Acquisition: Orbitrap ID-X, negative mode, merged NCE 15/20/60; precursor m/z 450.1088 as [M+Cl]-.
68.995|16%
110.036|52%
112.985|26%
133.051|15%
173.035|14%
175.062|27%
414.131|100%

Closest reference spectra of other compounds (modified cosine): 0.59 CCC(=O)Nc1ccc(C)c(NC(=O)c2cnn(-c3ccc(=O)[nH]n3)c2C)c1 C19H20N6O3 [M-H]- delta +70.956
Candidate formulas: C21H17N7O3 (+0.3 ppm), C19H19F2N7S (+0.8 ppm), C21H25N3O2S2 (+1.4 ppm), C12H26ClN7O5S (-2.6 ppm); 77 CHNOPSFCl formulas within 5 ppm
Formula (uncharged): C21H17N7O3
Moieties: amide, benzene ring, pyridine, pyrazole
Which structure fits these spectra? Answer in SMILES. c1cnccc1NC(=O)c1cccc(NC(=O)c2cnn(-c3ccc(=O)[nH]n3)c2C)c1
